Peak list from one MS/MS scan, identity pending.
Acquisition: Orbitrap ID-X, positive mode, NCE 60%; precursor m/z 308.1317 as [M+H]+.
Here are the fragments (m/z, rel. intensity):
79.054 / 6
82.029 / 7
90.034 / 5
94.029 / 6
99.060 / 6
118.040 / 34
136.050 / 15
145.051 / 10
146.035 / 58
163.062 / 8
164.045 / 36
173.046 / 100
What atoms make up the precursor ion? C14H16F2N5O+
Peak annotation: 173.046 C8H5N4O+, 145.051 C7H5N4+, 99.060 C6H8F+, 82.029 C4H4NO+, 79.054 C6H7+
Which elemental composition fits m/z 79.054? C6H7+
Assigned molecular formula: C14H15F2N5O
Index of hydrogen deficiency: 9
What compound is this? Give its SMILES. O=C(NC1CCC(F)(F)CC1)c1cccnc1-n1cncn1
